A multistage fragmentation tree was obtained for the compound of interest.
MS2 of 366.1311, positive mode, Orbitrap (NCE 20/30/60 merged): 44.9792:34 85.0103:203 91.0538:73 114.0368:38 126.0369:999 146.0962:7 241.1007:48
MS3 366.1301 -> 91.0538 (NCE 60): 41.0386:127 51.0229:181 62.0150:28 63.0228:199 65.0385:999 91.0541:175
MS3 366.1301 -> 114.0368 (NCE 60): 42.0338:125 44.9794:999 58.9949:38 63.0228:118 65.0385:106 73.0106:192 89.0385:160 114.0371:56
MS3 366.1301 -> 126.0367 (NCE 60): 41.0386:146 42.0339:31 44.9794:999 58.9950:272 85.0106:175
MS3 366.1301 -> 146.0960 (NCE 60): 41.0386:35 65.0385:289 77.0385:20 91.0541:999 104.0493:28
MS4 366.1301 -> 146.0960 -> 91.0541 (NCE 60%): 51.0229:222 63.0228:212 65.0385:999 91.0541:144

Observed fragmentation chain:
C17H24N3O2S2+ -(C10H17N3O2S2)-> C7H7+
C17H24N3O2S2+ -(C12H16N2O2S)-> C5H8NS+
C17H24N3O2S2+ -(C11H16N2O2S)-> C6H8NS+
Q: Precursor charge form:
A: [M+H]+
Q: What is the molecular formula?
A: C17H23N3O2S2
Q: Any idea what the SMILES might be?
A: c1(C)nc(C)c(CN(C)C2CN(S(=O)(=O)Cc3ccccc3)C2)s1
